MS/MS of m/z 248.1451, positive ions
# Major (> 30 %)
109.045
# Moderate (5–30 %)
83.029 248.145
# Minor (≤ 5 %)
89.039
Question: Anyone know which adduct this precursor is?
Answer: [M+H-NH3]+
Question: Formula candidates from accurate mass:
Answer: C12H22F2N2O2 (-2.1 ppm), C15H21FN2O (+2.2 ppm), C18H20N2 (+6.5 ppm), C10H24N4O2S (+9.0 ppm); 9 CHNOPSFCl formulas within 10 ppm
Question: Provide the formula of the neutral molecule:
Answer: C15H21FN2O
Question: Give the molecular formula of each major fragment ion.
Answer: 109.045 C7H6F+
Question: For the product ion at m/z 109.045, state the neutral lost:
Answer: C8H13NO
Question: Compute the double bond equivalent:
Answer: 6
Question: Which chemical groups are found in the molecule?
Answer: amide, primary amine, benzene ring, aryl fluoride
Question: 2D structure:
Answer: CCN(Cc1cccc(F)c1)C(=O)CC1(N)CCC1
Question: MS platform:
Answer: Bruker timsTOF Pro 2
Question: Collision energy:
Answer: stepped 20/40/60 eV
Question: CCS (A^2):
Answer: 155.1
